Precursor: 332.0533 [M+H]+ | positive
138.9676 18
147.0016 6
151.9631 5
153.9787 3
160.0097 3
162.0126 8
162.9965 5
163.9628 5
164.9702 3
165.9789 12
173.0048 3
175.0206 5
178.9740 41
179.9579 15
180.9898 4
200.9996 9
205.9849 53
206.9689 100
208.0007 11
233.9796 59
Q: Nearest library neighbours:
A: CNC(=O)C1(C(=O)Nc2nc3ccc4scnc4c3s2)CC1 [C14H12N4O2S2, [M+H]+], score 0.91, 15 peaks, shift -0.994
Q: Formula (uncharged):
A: C15H13N3O2S2
Q: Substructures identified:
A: amide, benzene ring, thiazole
Q: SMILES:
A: C=CC1OCCC1C(=O)Nc1nc2ccc3scnc3c2s1
Q: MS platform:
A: Bruker timsTOF Pro 2
Q: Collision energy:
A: 60 eV
Q: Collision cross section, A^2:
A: 248.6
